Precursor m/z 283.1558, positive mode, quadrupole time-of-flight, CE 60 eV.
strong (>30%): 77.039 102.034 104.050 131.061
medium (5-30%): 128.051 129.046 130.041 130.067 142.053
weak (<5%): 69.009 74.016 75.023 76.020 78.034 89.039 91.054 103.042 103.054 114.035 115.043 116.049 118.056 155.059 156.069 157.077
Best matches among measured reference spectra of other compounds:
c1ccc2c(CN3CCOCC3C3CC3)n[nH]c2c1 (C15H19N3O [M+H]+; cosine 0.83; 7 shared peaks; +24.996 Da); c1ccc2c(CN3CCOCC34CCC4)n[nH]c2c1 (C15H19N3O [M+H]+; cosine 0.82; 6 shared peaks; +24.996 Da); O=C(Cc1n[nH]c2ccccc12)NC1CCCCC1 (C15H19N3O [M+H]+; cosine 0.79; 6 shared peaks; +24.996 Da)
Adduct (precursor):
[M+H]+
Molecular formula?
C16H18N4O
What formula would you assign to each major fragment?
131.061 C8H7N2+, 104.050 C7H6N+, 77.039 C6H5+
In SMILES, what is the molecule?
CC(C)(C)c1noc(C2CN(c3ccccc3C#N)C2)n1
